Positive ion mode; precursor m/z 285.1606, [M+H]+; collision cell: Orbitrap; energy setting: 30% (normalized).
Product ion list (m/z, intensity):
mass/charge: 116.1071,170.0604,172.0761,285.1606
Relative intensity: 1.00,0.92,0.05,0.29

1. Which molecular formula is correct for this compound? C17H20N2O2
2. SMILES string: Cc1c(C(=O)N2CCCCC2CO)cnc2ccccc12
